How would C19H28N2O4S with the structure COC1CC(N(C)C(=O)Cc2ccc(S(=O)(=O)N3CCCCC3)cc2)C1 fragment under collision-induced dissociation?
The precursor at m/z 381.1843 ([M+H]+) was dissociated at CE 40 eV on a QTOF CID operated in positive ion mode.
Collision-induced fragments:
[174.128|1000 [C12H16N+] 84.082|387 [C5H10N+] 85.066|263 [C5H9O+] 116.108|209 [C6H14NO+] 148.076|43 [C9H10NO+] 174.091|22 [C11H12NO+]]
Ion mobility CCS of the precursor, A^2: 200.5
